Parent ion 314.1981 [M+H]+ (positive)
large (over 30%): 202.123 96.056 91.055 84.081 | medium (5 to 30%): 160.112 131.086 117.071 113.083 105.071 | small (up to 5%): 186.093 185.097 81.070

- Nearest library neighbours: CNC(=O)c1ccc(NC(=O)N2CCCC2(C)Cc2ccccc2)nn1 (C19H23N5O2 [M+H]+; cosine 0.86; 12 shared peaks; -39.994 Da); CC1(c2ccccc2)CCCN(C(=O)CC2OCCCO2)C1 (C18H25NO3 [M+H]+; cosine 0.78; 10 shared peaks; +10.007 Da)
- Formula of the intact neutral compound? C17H23N5O
- Determine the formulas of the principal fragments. 202.123 C13H16NO+, 96.056 C4H6N3+, 91.055 C7H7+
- Class-specific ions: 91.055 = benzyl/tropylium
- Annotated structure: Cn1cnc(CNC(=O)N2CCCC2(C)Cc2ccccc2)n1
- MS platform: Bruker timsTOF Pro 2
- Collision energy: 40 eV
- Collision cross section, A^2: 170.3
